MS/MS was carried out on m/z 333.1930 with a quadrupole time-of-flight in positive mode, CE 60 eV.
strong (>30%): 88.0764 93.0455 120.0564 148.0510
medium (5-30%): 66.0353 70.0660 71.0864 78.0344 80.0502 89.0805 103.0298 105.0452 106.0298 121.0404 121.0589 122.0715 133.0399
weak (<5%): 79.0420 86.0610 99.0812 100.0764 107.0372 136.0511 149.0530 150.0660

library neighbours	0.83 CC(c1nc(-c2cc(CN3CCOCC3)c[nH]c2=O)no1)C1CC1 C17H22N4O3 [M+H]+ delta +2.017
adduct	[M+H]+
candidate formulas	C15H29N2O4P (-2.3 ppm), C17H24N4O3 (+2.7 ppm), C17H32O2S2 (+4.1 ppm); 24 CHNOPSFCl formulas within 10 ppm
formula	C17H24N4O3
precursor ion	C17H25N4O3+
fragments	148.0510 C7H6N3O+, 120.0564 C6H6N3+, 88.0764 C4H10NO+
smiles	CCC(C)Cc1nc(-c2cc(CN3CCOCC3)c[nH]c2=O)no1
name	3-[5-(2-methylbutyl)-1,2,4-oxadiazol-3-yl]-5-[(morpholin-4-yl)methyl]-1,2-dihydropyridin-2-one
